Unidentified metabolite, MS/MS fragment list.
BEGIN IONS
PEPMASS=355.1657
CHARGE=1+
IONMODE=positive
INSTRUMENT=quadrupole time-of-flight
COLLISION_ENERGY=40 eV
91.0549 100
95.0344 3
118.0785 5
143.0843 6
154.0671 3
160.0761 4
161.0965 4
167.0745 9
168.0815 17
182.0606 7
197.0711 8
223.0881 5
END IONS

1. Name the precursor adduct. [M+H]+
2. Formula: C20H22N2O4
3. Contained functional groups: carboxylic acid, amide, benzene ring, pyridine
4. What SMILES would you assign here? O=C(O)c1ccnc(C(=O)N(Cc2ccccc2)CC2CCOCC2)c1
